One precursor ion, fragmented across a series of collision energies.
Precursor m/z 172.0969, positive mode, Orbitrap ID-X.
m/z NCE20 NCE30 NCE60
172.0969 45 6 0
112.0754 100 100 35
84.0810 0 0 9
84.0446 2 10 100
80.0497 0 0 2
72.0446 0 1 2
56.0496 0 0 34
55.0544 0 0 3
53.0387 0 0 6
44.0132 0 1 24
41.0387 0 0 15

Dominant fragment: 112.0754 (C6H10NO+) at low energy, 84.0446 (C4H6NO+) at high energy.
ADDUCT: [M+H]+
FRAGMENTS: 112.0754 C6H10NO+, 84.0446 C4H6NO+, 56.0496 C3H6N+, 44.0132 CH2NO+, 41.0387 C3H5+
FORMULA: C8H13NO3
NAME: 2-(1-ethyl-5-oxopyrrolidin-2-yl)acetic acid
SMILES: C1CC(=O)N(CC)C1CC(=O)O
